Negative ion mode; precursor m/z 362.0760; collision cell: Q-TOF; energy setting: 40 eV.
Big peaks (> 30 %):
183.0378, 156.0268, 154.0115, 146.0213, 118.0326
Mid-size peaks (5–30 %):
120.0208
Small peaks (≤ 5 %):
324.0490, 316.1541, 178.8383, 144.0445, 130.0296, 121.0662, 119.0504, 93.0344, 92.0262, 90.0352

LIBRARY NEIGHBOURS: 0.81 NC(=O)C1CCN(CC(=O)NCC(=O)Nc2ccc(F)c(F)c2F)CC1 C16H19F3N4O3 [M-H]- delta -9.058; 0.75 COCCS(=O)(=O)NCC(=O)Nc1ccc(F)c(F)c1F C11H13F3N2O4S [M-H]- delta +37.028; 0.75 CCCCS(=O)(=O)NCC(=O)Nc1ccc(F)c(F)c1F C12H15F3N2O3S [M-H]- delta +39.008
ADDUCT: [M-H]-
FORMULA: C17H12F3N3O3
FRAGMENTS: 183.0378 C8H5F2N2O-, 156.0268 C7H4F2NO-, 154.0115 C7H2F2NO-
RDBE: 12
NAME: 2-(1,2-benzoxazol-3-yl)-N-{[(2,3,4-trifluorophenyl)carbamoyl]methyl}acetamide
SMILES: O=C(Cc1noc2ccccc12)NCC(=O)Nc1ccc(F)c(F)c1F
